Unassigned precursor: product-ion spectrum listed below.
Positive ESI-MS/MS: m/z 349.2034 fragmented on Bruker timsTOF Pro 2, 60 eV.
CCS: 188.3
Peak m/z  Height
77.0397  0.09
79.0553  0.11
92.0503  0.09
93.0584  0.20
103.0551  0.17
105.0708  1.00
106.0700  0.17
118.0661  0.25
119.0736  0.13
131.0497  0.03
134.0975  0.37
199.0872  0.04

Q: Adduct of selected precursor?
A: [M+H]+
Q: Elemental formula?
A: C21H24N4O
Q: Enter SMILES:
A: CC(C)(CNC(=O)c1ccn(CCc2ccccc2)n1)c1ccccn1
